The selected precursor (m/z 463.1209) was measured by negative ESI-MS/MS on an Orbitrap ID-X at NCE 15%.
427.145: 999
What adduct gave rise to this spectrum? [M+Cl]-
Molecular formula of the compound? C21H24N4O4S
Write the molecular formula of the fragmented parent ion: C21H24ClN4O4S-
Fragment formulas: 427.145 C21H23N4O4S-
Tentative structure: CCCCN(C)S(=O)(=O)c1ccc(NC(=O)Cn2cnc3ccccc3c2=O)cc1
